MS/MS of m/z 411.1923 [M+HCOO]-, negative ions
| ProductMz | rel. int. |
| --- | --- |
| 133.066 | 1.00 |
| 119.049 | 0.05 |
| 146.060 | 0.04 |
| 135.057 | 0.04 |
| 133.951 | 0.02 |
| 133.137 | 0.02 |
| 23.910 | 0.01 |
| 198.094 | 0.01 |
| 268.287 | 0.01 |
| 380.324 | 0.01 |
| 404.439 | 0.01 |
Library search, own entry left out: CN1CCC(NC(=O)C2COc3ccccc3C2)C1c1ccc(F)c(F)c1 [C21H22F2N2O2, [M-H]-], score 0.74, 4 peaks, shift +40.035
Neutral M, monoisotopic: 366.1943
What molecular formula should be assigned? C22H26N2O3
MS2 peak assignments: 146.060 C9H8NO-; 135.057 C7H7N2O-; 133.066 C9H9O-; 119.049 C8H7O-
Candidate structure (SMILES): O=C(NCC1CN(Cc2ccccc2)CCO1)C1COc2ccccc2C1
Which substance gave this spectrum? N-[(4-benzylmorpholin-2-yl)methyl]-3,4-dihydro-2H-1-benzopyran-3-carboxamide
MS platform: Bruker timsTOF Pro 2
CE: 60 eV
Collision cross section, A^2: 203.2
